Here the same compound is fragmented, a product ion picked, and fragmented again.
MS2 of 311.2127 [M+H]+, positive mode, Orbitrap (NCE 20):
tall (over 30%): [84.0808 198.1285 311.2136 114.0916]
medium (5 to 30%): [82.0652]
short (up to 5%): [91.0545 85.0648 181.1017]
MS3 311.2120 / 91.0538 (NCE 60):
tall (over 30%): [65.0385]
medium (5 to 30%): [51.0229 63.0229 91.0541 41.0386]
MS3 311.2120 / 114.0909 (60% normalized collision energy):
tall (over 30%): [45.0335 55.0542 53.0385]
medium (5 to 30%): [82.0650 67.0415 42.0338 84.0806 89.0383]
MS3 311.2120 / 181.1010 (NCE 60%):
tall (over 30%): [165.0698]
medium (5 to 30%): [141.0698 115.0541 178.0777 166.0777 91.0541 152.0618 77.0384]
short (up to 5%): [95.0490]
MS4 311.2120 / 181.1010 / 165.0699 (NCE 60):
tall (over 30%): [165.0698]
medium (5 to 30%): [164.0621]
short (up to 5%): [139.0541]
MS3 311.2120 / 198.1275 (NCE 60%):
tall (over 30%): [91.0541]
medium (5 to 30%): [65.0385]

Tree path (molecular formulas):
C20H27N2O+, minus C13H20N2O gives C7H7+
C20H27N2O+, minus C14H15N gives C6H12NO+
C20H27N2O+, minus C6H14N2O gives C14H13+, minus CH4 gives C13H9+
C20H27N2O+, minus C6H11NO gives C14H16N+
Question: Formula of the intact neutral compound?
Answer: C20H26N2O
Question: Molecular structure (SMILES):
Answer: COC1CNCCC1N(Cc1ccccc1)Cc1ccccc1
